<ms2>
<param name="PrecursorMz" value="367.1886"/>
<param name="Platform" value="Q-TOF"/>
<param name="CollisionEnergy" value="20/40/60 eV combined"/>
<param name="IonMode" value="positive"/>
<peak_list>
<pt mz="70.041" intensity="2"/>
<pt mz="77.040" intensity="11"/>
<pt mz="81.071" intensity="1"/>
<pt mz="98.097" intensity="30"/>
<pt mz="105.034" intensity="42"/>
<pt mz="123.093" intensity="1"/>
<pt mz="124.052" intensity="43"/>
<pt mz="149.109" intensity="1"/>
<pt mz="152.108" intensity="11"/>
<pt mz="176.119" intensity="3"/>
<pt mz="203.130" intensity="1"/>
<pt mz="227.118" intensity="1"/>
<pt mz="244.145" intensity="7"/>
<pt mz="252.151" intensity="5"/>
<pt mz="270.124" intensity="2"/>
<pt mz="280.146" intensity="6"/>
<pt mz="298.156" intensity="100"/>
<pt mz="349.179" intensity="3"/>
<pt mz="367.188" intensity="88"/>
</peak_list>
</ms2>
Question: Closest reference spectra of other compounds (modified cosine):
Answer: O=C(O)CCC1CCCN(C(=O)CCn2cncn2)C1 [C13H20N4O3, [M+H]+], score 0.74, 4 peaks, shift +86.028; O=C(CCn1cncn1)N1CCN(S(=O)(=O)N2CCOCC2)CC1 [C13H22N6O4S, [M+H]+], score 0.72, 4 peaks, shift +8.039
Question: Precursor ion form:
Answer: [M+H]+
Question: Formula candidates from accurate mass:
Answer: C24H27FS (-1.2 ppm), C17H27N4O3P (-2.1 ppm), C19H22N6O2 (+2.5 ppm), C16H32ClN2O3P (-7.1 ppm), C19H24F6 (+8.5 ppm); 60 CHNOPSFCl formulas within 10 ppm
Question: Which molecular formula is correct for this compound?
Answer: C19H22N6O2
Question: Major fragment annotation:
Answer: 298.156 C17H20N3O2+, 124.052 C5H6N3O+, 105.034 C7H5O+, 98.097 C6H12N+, 77.040 C6H5+
Question: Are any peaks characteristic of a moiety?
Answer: 77.040 = phenyl
Question: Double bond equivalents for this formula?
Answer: 12
Question: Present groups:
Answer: amide, benzene ring
Question: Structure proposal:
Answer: C1CCC(c2noc(-c3ccccc3)n2)N(C(=O)CCn2cncn2)CC1
